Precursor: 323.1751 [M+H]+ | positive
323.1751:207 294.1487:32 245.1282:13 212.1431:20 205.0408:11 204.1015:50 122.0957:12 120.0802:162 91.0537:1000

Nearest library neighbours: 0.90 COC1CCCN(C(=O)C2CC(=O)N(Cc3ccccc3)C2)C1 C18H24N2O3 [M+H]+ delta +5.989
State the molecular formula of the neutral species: C20H22N2O2
Annotate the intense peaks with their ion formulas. 294.1487 C19H20NO2+; 204.1015 C12H14NO2+; 120.0802 C8H10N+; 91.0537 C7H7+
Are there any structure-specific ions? 91.0537 = benzyl/tropylium
Structure, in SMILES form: Cc1cccc(C)c1NC(=O)C1CC(=O)N(Cc2ccccc2)C1
Instrument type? Orbitrap ID-X
Energy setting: NCE 20
